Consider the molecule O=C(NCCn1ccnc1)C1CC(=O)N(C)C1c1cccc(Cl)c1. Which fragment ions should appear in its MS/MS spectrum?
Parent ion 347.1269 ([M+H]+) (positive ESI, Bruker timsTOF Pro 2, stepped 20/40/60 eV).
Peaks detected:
{69.0452, 439} "C3H5N2+"
{98.0609, 816} "C5H8NO+"
{126.0557, 29} "C6H8NO2+"
{149.0158, 57} "C9H6Cl+"
{154.0426, 1000} "C8H9ClN+"
{177.0113, 24} "C10H6ClO+"
{208.0532, 22} "C11H11ClNO+"
{248.0476, 39} "C13H11ClNO2+"
{279.0899, 460} "C14H16ClN2O2+"
{347.1275, 669} "C17H20ClN4O2+"
